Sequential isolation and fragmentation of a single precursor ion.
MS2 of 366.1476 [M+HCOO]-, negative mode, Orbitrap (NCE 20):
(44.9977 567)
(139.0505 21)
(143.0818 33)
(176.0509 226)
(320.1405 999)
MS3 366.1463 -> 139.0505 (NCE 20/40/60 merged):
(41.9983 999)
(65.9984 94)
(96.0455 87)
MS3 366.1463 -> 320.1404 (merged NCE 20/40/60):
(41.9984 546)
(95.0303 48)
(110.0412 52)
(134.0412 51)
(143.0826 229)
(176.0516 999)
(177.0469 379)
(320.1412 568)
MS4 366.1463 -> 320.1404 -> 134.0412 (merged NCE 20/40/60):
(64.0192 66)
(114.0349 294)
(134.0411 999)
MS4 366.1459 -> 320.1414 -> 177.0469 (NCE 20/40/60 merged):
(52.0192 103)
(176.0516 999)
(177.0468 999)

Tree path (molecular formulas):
C17H21FN3O5- -(C11H14FNO3)-> C6H7N2O2-
C17H21FN3O5- -(CH2O2)-> C16H19FN3O3- -(C8H14N2O3)-> C8H5FN-
C17H21FN3O5- -(CH2O2)-> C16H19FN3O3- -(C7H13NO2)-> C9H6FN2O-
- Based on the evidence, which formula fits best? C16H20FN3O3
- Structure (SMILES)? O=C(NC1CC(=O)N(c2cccc(F)c2)C1)N1CCC(O)CC1
